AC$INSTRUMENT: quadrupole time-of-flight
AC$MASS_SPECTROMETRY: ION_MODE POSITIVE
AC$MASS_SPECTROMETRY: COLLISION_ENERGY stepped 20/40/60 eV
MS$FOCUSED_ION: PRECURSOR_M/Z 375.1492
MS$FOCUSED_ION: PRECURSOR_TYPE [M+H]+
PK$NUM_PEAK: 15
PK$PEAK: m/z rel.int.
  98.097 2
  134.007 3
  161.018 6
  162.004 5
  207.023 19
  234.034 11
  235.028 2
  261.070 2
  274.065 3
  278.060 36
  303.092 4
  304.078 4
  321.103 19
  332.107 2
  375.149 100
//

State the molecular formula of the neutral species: C18H22N4O3S
Give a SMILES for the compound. NS(=O)(=O)c1cccc2c(C(=O)N3CCN(CC4CC4)CC3)nccc12
